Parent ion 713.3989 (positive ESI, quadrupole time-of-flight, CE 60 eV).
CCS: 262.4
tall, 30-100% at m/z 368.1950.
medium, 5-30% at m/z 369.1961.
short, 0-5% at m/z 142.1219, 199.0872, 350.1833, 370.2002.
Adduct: [2M+Na]+
Neutral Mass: 345.2052
Formula: C19H27N3O3
Fragments: 368.1950 C19H27N3NaO3+; 142.1219 C8H16NO+
Smiles: O=C(CN1CCCC(CCO)C1)Nc1ccccc1C(=O)NC1CC1
